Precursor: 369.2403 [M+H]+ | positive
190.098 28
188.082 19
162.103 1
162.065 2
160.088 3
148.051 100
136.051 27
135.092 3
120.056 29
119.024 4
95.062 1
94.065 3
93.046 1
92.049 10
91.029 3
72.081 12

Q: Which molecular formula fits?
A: C20H28N6O
Q: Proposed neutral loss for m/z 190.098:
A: C10H17N3
Q: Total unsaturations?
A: 10
Q: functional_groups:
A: tertiary amine, urea, pyridine, pyrrolidine
Q: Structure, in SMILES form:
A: CN(C)CCN(Cc1cccnc1)C(=O)Nc1cccnc1N1CCCC1
Q: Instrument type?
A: Bruker timsTOF Pro 2
Q: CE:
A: 60 eV
Q: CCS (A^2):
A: 187.4
